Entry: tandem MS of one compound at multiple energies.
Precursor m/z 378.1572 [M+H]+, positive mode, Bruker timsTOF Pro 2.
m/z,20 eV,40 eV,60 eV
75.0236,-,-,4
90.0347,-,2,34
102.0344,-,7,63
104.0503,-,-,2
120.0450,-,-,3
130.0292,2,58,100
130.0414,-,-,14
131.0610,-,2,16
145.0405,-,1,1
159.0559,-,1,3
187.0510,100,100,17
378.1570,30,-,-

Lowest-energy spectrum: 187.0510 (C10H7N2O2+) on top. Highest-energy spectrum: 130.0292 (C8H4NO+) on top.
- Which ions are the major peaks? 187.0510 C10H7N2O2+; 131.0610 C8H7N2+; 130.0292 C8H4NO+; 102.0344 C7H4N+; 90.0347 C6H4N+
- Candidate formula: C20H19N5O3
- Give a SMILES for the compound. Cc1noc(-c2ccccc2C(=O)N2CCN(C(=O)c3ccccn3)CC2)n1
